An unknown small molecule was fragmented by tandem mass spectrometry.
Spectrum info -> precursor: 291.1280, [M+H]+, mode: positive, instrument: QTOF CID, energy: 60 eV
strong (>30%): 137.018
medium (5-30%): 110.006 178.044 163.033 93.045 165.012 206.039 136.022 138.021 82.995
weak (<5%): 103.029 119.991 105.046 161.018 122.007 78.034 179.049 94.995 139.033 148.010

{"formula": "C14H18N4OS", "name": "2,5-dimethyl-6-(2-methylpyrrolidine-1-carbonyl)thieno[2,3-d]pyrimidin-4-amine", "smiles": "Cc1nc(N)c2c(C)c(C(=O)N3CCCC3C)sc2n1"}
